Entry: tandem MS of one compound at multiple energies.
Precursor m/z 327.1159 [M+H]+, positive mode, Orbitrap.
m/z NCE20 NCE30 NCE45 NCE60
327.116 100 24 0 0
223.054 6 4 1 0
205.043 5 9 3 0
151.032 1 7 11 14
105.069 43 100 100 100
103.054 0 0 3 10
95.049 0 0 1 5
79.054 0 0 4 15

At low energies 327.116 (C18H19N2O2S+) dominates the spectrum; 105.069 (C8H9+) does so at high energies.
1. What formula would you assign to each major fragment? 151.032 C7H7N2S+, 105.069 C8H9+, 79.054 C6H7+
2. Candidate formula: C18H18N2O2S
3. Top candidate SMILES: c1ccc2c(c1)nc(SCCc1ccccc1)n2CCC(=O)O
